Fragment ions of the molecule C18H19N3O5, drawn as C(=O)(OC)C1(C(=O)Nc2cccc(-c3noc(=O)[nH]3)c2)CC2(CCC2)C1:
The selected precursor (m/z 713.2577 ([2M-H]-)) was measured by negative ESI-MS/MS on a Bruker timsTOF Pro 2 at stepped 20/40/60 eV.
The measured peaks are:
153.092 | 2%
202.026 | 26%
313.119 | 4%
356.126 | 100%
Ion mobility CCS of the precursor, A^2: 276.1
